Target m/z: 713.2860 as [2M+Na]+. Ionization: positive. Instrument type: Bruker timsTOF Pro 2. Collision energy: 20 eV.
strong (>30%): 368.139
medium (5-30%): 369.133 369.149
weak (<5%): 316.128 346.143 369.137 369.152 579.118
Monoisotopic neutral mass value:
345.1477
Formula:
C21H19N3O2
